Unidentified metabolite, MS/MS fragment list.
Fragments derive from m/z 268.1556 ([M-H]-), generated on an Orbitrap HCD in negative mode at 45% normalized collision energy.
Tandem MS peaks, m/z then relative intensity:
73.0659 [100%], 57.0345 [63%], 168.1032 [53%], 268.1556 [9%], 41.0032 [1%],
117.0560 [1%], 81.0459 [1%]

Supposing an [M-H]- ion, M works out to 268.1556 + 1.0073 = 269.1629 Da.
There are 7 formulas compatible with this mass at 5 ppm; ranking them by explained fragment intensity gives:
C14H23NO4 +0.6 ppm, 100%
C8H24N5O3P +4.5 ppm, 100%
C7H23N7O2S -1.9 ppm, 99%
Coverage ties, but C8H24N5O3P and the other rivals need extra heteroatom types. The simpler C14H23NO4 is right (+0.6 ppm; RDBE 4).
Fragment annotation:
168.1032 C9H14NO2-, loss of C5H8O2 (Boc group as isobutene + CO2)
73.0659 C4H9O-, loss of C10H13NO3
57.0345 C3H5O-, loss of C11H17NO3
These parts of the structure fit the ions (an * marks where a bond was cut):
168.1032 *N1CC(C(=O)O)C2(CCCC2)C1
73.0659 *OC(C)(C)C
Correct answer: CC(C)(C)OC(=O)N1CC(C(=O)O)C2(CCCC2)C1 with formula C14H23NO4
